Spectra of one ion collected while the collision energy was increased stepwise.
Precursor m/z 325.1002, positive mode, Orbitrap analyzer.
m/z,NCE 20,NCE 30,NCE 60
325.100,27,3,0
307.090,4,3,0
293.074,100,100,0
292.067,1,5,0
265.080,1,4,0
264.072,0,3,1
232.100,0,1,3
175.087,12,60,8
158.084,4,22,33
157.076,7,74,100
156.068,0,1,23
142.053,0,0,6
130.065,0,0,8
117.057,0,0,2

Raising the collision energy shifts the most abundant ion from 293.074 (C17H13N2OS+) to 157.076 (C10H9N2+).
{"adduct": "[M+H]+", "formula": "C18H16N2O2S", "smiles": "COC(=O)c1ccccc1SCc1nc2ccccc2nc1C", "name": "methyl 2-{[(3-methylquinoxalin-2-yl)methyl]sulfanyl}benzoate"}
